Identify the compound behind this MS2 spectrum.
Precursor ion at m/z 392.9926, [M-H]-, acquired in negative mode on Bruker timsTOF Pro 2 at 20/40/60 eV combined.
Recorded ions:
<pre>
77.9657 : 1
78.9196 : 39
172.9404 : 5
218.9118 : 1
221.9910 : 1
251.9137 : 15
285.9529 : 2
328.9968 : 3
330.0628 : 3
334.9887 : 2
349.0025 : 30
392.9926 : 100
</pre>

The [M-H]- assignment implies a neutral mass of 392.9926 + 1.0073 = 393.9999 Da.
Allowing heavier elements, C13H16BrFN2O4S fits at +0.1 ppm (RDBE 6).
Fragment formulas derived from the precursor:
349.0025 C12H15BrFN2O2S-, loss of carbon dioxide (CO2)
251.9137 C6H4BrFNO2S-, loss of C7H11NO2
172.9404 C6H3BrF-, loss of C7H12N2O4S
78.9196 Br-, loss of C13H15FN2O4S; bromide
Matched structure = 2-[4-(5-bromo-2-fluorobenzenesulfonamido)piperidin-1-yl]acetic acid, C13H16BrFN2O4S, O=C(O)CN1CCC(NS(=O)(=O)c2cc(Br)ccc2F)CC1
